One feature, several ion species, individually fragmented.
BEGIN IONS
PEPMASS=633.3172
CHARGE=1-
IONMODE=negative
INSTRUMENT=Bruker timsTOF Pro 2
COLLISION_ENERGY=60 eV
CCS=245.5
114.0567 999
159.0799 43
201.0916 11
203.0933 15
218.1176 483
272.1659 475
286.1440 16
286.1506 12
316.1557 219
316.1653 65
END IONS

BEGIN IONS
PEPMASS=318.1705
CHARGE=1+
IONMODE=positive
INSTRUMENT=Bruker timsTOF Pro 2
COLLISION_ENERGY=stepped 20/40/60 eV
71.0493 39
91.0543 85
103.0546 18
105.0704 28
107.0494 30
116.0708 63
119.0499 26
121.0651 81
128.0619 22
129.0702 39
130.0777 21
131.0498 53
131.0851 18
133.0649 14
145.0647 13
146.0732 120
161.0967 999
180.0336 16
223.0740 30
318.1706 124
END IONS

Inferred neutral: 317.1622 from 633.3172 as [2M-H]-, 317.1632 from 318.1705 as [M+H]+
- Neutral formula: C18H23NO4
- Identify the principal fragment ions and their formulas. from the [M+H]+ precursor, 161.0967 C11H13O+; 146.0732 C10H10O+; 121.0651 C8H9O+; 116.0708 C5H10NO2+; 91.0543 C7H7+
- Structure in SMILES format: COc1ccc2c(c1)CCCC2CC(=O)N1CCC(C(=O)O)C1
